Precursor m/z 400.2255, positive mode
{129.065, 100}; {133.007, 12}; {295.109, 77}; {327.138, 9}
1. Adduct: [M+NH4]+
2. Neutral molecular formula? C19H27FN2O5
3. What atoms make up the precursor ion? C19H31FN3O5+
4. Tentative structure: COC(C)(C(=O)NCC1(O)CN(C(=O)OC(C)(C)C)C1)c1ccccc1F
5. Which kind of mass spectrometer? Bruker timsTOF Pro 2
6. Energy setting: 20 eV
7. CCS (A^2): 276.2
